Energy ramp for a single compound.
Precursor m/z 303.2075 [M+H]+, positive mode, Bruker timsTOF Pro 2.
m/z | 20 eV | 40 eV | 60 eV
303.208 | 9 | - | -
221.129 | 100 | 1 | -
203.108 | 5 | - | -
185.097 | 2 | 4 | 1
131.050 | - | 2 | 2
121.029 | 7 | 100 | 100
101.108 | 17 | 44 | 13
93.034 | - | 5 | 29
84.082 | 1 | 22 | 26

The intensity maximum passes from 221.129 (C12H17N2O2+) at low energy to 121.029 (C7H5O2+) at high energy.
Fragments	221.129 C12H17N2O2+; 121.029 C7H5O2+; 101.108 C5H13N2+; 93.034 C6H5O+; 84.082 C5H10N+
Formula	C18H26N2O2
Smiles	NCC1CCN(C(=O)c2ccccc2OC2CCCCC2)C1
